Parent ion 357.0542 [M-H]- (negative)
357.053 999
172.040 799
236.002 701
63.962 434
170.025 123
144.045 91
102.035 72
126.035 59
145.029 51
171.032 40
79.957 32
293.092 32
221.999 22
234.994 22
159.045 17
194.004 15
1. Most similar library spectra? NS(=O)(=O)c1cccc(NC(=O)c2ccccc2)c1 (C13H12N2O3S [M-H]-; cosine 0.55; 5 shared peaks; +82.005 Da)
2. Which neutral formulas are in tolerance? C12H21Cl2N2O4P (-0.3 ppm), C12H12ClF5N4O (-1.4 ppm), C17H14N2O5S (-2.4 ppm), C10H14N8O3S2 (-4.3 ppm); 72 CHNOPSFCl formulas within 5 ppm
3. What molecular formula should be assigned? C17H14N2O5S
4. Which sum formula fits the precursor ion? C17H13N2O5S-
5. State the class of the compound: Benzenoids > Naphthalenes > Naphthalene sulfonic acids and derivatives
6. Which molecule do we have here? Calmagite
7. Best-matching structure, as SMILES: Cc1ccc(O)c(N=Nc2c(O)cc(S(=O)(=O)O)c3ccccc23)c1
8. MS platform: Orbitrap ID-X, MSn scans merged into one pseudo-MS2
9. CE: NCE 20/30/40/60 merged
